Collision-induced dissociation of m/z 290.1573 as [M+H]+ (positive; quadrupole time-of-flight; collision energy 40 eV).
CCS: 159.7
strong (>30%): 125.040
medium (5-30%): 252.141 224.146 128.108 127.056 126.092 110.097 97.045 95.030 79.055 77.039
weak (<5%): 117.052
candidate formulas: C17H23NOS (0.0 ppm), C14H21F2NO3 (+3.7 ppm), C17H20FNO2 (+7.7 ppm); 15 CHNOPSFCl formulas within 10 ppm
formula: C14H21F2NO3
fragments: 128.108 C7H14NO+; 126.092 C7H12NO+; 110.097 C7H12N+
groups: amide, alcohol, piperidine
smiles: O=C(N1CCC2OCCC2C1)C(F)(F)C1(O)CCCC1
